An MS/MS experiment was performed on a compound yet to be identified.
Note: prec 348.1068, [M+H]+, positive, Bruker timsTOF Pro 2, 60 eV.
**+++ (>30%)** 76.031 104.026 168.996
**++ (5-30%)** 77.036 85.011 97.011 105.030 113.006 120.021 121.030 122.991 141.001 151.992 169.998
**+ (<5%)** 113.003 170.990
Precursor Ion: C18H19FNO3S+
Fragments: 168.996 C7H5O3S+, 151.992 C7H4O2S+, 141.001 C6H5O2S+, 104.026 C7H4O+, 97.011 C5H5S+, 76.031 C6H4+
Formula: C18H18FNO3S
Rdbe: 10
Smiles: CC(C)S(=O)(=O)c1ccccc1C(=O)N1CCc2ccc(F)cc21
Name: 6-fluoro-1-[2-(propane-2-sulfonyl)benzoyl]-2,3-dihydro-1H-indole
